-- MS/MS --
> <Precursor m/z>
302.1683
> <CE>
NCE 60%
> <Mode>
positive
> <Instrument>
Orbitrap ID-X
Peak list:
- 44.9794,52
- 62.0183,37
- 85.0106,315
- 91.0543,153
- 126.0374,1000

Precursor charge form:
[M+H]+
Annotate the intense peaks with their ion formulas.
126.0374 C6H8NS+; 91.0543 C7H7+
If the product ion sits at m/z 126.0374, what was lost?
C11H16N2
Which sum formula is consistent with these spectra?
C17H23N3S
Unsaturation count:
8
Write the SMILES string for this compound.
Cc1nc(C)c(CN2CCN(Cc3ccccc3)CC2)s1
